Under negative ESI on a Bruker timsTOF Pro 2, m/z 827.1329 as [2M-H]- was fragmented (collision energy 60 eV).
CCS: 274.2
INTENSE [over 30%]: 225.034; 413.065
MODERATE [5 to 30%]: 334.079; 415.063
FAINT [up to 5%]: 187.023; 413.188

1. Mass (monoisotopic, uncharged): 414.0708
2. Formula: C20H18N2O4S2
3. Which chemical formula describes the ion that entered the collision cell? C40H35N4O8S4-
4. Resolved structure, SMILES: CS(=O)(=O)Nc1cccc(CNC(=O)c2cc3c(s2)-c2ccccc2OC3)c1
5. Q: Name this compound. N-[(3-methanesulfonamidophenyl)methyl]-4H-thieno[3,2-c]chromene-2-carboxamide
